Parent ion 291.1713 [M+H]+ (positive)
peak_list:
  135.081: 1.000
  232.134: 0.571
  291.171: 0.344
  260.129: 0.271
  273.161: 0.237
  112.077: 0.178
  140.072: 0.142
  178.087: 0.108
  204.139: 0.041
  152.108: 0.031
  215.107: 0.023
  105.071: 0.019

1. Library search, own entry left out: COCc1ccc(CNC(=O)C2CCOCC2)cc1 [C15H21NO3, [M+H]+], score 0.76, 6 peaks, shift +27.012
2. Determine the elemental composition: C16H22N2O3
3. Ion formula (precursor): C16H23N2O3+
4. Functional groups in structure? amide, methoxy, benzene ring
5. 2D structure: N(CCc1ccc(OC)cc1)C(=O)C1(C(=O)NC)CCC1
6. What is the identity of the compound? N1-[2-(4-methoxyphenyl)ethyl]-N'1-methylcyclobutane-1,1-dicarboxamide
7. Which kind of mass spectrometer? Bruker timsTOF Pro 2
8. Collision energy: 20 eV
9. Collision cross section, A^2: 168.3
